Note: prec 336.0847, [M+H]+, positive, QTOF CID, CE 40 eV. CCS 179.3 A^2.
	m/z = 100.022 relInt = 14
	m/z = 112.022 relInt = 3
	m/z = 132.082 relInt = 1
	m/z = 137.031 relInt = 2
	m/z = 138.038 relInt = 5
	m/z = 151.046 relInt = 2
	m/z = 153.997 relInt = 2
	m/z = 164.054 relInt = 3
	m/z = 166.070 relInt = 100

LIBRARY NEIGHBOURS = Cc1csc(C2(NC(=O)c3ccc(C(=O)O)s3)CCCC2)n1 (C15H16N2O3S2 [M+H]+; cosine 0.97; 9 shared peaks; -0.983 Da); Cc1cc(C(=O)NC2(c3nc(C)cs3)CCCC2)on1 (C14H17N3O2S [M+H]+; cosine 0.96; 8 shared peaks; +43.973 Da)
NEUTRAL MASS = 335.0762
FORMULA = C15H17N3O2S2
FRAGMENTS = 166.070 C9H12NS+, 164.054 C9H10NS+, 138.038 C7H8NS+, 112.022 C5H6NS+, 100.022 C4H6NS+
SMILES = Cc1csc(C2(NC(=O)c3ccc(C(N)=O)s3)CCCC2)n1
NAME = N2-[1-(4-methyl-1,3-thiazol-2-yl)cyclopentyl]thiophene-2,5-dicarboxamide
